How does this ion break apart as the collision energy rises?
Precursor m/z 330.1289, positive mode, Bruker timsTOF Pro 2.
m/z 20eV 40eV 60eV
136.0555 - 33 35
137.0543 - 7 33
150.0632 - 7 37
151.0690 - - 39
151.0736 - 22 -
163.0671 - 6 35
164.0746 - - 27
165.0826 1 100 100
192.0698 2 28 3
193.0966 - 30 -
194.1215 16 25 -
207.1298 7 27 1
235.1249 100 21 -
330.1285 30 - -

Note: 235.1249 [C13H16FN2O+] is the top peak at low CE, replaced by 165.0826 [C9H10FN2+] once the energy is high.
{"adduct": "[M+H]+", "fragments": "235.1249 C13H16FN2O+; 207.1298 C12H16FN2+; 165.0826 C9H10FN2+; 163.0671 C9H8FN2+; 136.0555 C8H7FN+", "formula": "C14H20FN3O3S", "smiles": "CCCN1CCN(C(=O)CS(=O)(=O)NC)c2cc(F)ccc21"}
